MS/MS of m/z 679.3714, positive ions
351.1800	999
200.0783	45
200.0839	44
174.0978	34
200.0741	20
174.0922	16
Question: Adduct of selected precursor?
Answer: [2M+Na]+
Question: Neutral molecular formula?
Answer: C18H24N4O2
Question: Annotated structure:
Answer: CCOc1ccccc1CNC(=O)NCc1cn2c(n1)CCCC2
Question: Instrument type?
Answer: Bruker timsTOF Pro 2
Question: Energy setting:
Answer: 40 eV
Question: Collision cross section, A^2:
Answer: 255.9
